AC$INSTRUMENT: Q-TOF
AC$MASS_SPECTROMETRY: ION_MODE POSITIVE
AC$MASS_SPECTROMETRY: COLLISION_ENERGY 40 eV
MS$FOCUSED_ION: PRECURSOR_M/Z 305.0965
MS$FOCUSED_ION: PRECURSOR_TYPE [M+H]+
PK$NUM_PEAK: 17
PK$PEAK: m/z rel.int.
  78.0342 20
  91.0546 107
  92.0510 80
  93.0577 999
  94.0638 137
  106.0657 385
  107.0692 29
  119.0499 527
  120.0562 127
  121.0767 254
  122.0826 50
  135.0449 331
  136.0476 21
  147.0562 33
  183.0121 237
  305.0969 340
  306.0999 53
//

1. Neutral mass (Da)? 304.0882
2. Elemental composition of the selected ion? C15H17N2O3S+
3. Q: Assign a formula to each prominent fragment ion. 183.0121 C8H7O3S+; 121.0767 C7H9N2+; 119.0499 C8H7O+; 106.0657 C7H8N+; 93.0577 C6H7N+; 92.0510 C6H6N+; 91.0546 C7H7+
4. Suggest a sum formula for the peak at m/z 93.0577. C6H7N+
5. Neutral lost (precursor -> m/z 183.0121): C7H10N2
6. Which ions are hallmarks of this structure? 91.0546 = benzyl/tropylium
7. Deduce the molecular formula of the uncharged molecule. C15H16N2O3S
8. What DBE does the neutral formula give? 9
9. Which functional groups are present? sulfonamide; benzene ring; pyridine
10. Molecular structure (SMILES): O=S(=O)(NCCc1cccnc1)c1ccc2c(c1)CCO2
11. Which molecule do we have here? N-[2-(pyridin-3-yl)ethyl]-2,3-dihydro-1-benzofuran-5-sulfonamide
